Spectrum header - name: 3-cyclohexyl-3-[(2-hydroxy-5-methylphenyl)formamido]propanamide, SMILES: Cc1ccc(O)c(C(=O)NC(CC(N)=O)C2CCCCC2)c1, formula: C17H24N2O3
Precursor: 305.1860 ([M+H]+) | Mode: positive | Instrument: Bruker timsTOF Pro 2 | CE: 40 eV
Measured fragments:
77.039,0.03; 95.086,0.16; 107.049,0.09; 112.113,0.70; 119.086,0.02; 135.045,1.00; 137.097,0.04; 152.071,0.06; 154.122,0.05
Collision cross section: 176.1
